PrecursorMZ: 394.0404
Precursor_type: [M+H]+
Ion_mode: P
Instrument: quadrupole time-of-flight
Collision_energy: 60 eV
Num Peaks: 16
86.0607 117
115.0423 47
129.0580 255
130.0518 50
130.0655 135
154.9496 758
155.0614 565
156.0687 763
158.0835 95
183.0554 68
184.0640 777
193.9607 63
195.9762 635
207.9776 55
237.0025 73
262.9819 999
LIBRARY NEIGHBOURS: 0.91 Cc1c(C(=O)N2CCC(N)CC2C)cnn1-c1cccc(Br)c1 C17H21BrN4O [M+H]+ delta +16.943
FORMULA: C16H16BrN3O4
FRAGMENTS: 262.9819 C11H8BrN2O+, 237.0025 C10H10BrN2+, 184.0640 C11H8N2O+, 158.0835 C10H10N2+, 156.0687 C10H8N2+, 155.0614 C10H7N2+, 154.9496 C6H4Br+, 86.0607 C4H8NO+
SMILES: Cc1c(C(=O)N2CCOCC2C(=O)O)cnn1-c1cccc(Br)c1
NAME: 4-[1-(3-bromophenyl)-5-methyl-1H-pyrazole-4-carbonyl]morpholine-3-carboxylic acid
